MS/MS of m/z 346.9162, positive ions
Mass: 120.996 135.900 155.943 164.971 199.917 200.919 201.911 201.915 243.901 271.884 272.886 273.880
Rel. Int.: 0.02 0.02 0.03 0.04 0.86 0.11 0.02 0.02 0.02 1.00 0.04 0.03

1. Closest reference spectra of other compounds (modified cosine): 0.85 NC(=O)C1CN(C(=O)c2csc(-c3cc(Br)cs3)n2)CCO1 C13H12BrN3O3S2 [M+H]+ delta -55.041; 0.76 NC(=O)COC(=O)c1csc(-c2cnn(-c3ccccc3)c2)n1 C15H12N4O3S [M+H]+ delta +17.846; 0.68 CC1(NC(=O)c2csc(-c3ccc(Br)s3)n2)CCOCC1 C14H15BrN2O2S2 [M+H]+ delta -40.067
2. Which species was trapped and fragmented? [M+H]+
3. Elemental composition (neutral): C10H7BrN2O3S2
4. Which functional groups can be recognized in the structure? ester; amide; thiophene; thiazole; aryl bromide
5. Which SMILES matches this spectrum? NC(=O)COC(=O)c1csc(-c2ccc(Br)s2)n1
6. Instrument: Bruker timsTOF Pro 2
7. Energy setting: stepped 20/40/60 eV
8. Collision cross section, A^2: 160.4
